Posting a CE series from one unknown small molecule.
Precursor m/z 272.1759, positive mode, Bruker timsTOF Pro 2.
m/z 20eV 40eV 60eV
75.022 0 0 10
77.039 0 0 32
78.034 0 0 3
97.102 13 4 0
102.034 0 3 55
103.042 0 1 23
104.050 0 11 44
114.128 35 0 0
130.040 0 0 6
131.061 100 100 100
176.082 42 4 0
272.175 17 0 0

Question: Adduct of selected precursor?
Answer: [M+H]+
Question: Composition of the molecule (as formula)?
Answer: C16H21N3O
Question: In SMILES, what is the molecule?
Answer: CC1CCCC(NC(=O)CNc2ccc(C#N)cc2)C1
